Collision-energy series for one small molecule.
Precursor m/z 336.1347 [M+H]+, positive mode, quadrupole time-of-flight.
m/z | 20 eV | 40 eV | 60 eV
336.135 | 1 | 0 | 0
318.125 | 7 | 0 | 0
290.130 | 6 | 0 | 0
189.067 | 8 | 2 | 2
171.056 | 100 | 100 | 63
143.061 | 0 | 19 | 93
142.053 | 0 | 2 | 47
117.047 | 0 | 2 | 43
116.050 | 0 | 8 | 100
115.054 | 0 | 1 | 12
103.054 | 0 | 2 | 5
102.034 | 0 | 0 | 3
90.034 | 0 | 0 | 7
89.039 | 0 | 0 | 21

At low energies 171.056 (C10H7N2O+) dominates the spectrum; 116.050 (C8H6N+) does so at high energies.
1. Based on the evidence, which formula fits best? C19H17N3O3
2. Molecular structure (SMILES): O=C(NCC(C(=O)O)c1ccccc1)c1ccc(-n2cccn2)cc1
3. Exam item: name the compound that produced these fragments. 2-phenyl-3-{[4-(1H-pyrazol-1-yl)phenyl]formamido}propanoic acid
